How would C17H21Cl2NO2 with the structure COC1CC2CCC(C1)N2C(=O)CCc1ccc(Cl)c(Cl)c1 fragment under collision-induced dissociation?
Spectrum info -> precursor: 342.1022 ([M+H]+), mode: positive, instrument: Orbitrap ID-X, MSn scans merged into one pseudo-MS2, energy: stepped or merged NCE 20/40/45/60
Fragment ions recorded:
     Peak m/z    norm. int.    annotation
=========================================
      51.0229            58         C4H3+
      65.0385            85         C5H5+
      67.0540           137         C5H7+
      68.0493           489        C4H6N+
      77.0384            56         C6H5+
      84.0806           134       C5H10N+
      91.0541           208         C7H7+
      93.0697           146         C7H9+
      95.0489            52        C6H7O+
     108.0806            46       C7H10N+
     110.0963            74       C7H12N+
     123.0803           114       C8H11O+
     140.1068           127      C8H14NO+
     158.9762            99      C7H5Cl2+
     172.9919           129      C8H7Cl2+
     342.1020          1000 C17H22Cl2NO2+
